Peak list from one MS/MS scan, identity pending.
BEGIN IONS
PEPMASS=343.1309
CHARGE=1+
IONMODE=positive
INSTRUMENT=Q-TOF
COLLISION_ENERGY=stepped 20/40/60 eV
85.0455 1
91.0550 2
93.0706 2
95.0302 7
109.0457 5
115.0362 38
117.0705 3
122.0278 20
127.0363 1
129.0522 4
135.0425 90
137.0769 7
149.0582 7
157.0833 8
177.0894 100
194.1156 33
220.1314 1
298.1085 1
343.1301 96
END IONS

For [M+H]+ the neutral molecule weighs 343.1309 - 1.0073 = 342.1236.
Only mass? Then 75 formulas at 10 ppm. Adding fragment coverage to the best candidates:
C16H15FN6O2 -1.3 ppm, 100%
C11H15F5N6O +2.6 ppm, 100%
C13H21F3N2O3S +3.3 ppm, 100%
Fragment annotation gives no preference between C13H21F3N2O3S and C16H15FN6O2; C13H21F3N2O3S is the formula (+3.3 ppm, RDBE 3).
Identify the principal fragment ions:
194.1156 C9H15F3N+, loss of C4H7NO3S
177.0894 C9H12F3+, loss of C4H10N2O3S
149.0582 C7H8F3+, loss of C6H14N2O3S
135.0425 C6H6F3+, loss of C7H16N2O3S
122.0278 C3H8NO2S+, loss of C10H14F3NO
Match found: C13H21F3N2O3S / CC(NS(C)(=O)=O)C(=O)NC12CCC(C(F)(F)F)(CC1)CC2
